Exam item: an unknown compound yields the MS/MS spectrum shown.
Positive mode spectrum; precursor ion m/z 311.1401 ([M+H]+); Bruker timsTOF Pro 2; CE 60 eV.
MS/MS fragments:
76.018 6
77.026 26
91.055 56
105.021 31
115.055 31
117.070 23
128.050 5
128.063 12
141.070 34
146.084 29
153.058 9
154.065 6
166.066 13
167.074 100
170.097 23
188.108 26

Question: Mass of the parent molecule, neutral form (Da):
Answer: 310.1317
Question: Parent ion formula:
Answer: C18H19N2O3+
Question: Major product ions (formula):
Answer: 141.070 C11H9+, 115.055 C9H7+, 91.055 C7H7+
Question: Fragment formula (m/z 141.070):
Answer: C11H9+
Question: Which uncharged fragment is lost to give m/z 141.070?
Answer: C7H10N2O3
Question: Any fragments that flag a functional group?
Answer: 91.055 = benzyl/tropylium
Question: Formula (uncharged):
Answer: C18H18N2O3
Question: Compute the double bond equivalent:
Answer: 11
Question: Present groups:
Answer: carboxylic acid; amide; benzene ring; pyridine; pyrrolidine
Question: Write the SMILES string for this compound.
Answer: O=C(O)c1ccc(C(=O)N2CCCC2Cc2ccccc2)cn1
